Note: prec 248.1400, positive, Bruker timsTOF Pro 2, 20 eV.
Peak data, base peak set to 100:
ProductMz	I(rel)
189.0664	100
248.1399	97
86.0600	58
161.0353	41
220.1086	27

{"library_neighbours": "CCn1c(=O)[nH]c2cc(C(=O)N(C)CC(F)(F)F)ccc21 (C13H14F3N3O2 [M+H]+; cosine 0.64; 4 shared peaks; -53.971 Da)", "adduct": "[M+H]+", "candidate_formulas": "C13H17N3O2 (+2.6 ppm), C11H22NO3P (-4.1 ppm), C12H22ClNO2 (-4.8 ppm), C8H18ClN7 (+6.1 ppm), C8H17F4N3O (+7.9 ppm); 6 CHNOPSFCl formulas within 10 ppm", "formula": "C13H17N3O2", "smiles": "CCOc1nc2cc(C(=O)N(C)CC)ccc2[nH]1"}
